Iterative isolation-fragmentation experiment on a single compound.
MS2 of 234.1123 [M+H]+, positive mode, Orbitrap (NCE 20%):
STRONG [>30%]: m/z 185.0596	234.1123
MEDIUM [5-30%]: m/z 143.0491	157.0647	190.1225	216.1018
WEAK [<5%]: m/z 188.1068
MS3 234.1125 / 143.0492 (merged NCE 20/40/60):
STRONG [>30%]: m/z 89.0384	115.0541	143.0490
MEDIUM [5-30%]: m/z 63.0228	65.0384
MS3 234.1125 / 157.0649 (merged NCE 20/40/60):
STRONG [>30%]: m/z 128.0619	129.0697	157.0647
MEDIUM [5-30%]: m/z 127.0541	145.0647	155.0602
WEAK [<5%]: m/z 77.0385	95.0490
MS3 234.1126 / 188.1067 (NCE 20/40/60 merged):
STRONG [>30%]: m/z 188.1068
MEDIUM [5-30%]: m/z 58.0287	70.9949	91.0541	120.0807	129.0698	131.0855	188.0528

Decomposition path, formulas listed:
C13H16NO3+, minus C3H9NO2 gives C10H7O+
C13H16NO3+, minus C2H7NO2 gives C11H9O+
C13H16NO3+, minus CH2O2 gives C12H14NO+
Based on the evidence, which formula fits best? C13H15NO3. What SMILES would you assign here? CN1C(=O)CCC(C(=O)O)C1c1ccccc1.
